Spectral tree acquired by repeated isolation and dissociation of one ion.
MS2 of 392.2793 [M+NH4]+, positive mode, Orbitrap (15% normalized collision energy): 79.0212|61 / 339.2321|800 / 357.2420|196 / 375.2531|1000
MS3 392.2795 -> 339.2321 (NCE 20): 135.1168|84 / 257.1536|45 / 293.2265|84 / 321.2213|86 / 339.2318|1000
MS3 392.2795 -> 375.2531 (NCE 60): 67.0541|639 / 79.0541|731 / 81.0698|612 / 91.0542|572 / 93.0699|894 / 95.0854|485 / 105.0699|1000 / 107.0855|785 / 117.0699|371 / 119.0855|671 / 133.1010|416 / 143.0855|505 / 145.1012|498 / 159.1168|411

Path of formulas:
C23H38NO4+ -(H7NO2)-> C23H31O2+
C23H38NO4+ -(H3N)-> C23H35O4+
1. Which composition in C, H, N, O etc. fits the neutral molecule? C23H34O4
2. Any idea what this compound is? Uzarigenin
3. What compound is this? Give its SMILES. CC12CCC(O)CC1CCC1C2CCC2(C)C(C3=CC(=O)OC3)CCC12O
4. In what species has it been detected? Asclepias curassavica, Calotropis procera, Nerium oleander, Digitalis lanata and others
